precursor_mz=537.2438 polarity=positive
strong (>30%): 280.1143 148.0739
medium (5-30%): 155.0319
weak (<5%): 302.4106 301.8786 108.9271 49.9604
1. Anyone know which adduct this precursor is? [2M+Na]+
2. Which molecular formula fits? C12H19NO5
3. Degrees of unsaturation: 4
4. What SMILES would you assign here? C(=O)(O)CC1CCCCN1C(=O)C1COCCO1
5. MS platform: Bruker timsTOF Pro 2
6. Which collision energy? 60 eV
7. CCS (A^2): 214.7
